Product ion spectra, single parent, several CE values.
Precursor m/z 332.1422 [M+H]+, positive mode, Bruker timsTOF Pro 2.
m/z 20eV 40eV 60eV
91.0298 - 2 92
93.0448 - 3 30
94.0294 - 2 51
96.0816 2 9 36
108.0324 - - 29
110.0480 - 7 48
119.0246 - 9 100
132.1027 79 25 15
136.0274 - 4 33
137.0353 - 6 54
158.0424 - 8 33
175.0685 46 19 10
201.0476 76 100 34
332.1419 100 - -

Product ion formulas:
201.0476 C8H7F2N2O2+; 175.0685 C7H9F2N2O+; 158.0424 C7H6F2NO+; 132.1027 C6H14NO2+; 110.0480 C5H6N2O+; 96.0816 C6H10N+; 93.0448 C5H5N2+
Provide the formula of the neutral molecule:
C14H19F2N3O4
Inferred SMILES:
O=C(Nc1cccc(OCC(F)F)n1)N1CC(CO)CC1CO
